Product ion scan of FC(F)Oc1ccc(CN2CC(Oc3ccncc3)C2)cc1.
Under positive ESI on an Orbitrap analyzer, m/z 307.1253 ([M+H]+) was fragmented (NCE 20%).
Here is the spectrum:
abundant (above 30% of base peak):
157.0458
less abundant (5-30%):
212.0883 / 252.0830 / 307.1250
